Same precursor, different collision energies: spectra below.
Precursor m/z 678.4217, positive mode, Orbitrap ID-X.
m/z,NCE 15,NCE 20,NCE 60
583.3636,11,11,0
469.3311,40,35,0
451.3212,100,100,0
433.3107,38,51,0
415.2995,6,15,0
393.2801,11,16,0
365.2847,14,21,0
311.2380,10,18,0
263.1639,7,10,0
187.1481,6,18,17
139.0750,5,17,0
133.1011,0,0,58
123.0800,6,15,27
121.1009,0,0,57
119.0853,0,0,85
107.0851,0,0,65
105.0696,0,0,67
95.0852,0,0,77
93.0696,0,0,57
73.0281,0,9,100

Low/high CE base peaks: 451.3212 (C30H43O3+) / 73.0281 (C3H5O2+).
{"adduct": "[M+NH4]+", "fragments": "583.3636 C35H51O7+, 469.3311 C30H45O4+, 451.3212 C30H43O3+, 433.3107 C30H41O2+, 415.2995 C30H39O+, 393.2801 C27H37O2+, 365.2847 C26H37O+, 311.2380 C22H31O+", "formula": "C37H56O10", "class": "Cycloartanols and derivatives", "smiles": "CC(=O)OC1CC23CC24CCC(OC2OCC(O)C(O)C2O)C(C)(C)C4CCC3C2(C)CC3OC4(CC(C)C3C12C)OCC1(C)OC14"}
